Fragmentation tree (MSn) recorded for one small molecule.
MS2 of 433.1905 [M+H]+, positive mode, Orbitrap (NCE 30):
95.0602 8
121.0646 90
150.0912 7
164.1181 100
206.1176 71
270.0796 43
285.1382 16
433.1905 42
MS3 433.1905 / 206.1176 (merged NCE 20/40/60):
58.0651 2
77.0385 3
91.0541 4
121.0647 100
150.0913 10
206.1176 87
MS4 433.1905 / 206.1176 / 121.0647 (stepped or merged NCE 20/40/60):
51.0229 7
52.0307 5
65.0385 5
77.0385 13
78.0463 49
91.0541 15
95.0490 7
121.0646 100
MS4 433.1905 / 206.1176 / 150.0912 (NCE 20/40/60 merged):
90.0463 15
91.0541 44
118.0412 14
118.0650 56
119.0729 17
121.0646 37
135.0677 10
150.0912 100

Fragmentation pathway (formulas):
C21H29N4O4S+, minus C9H13N3O2S gives C12H16NO2+, minus C4H7NO gives C8H9O+
C21H29N4O4S+, minus C9H13N3O2S gives C12H16NO2+, minus C3H4O gives C9H12NO+
Question: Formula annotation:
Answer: C21H28N4O4S
Question: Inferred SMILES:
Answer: COc1ccc(CC(=O)NCCCS(=O)(=O)N2CCN(c3ccccn3)CC2)cc1
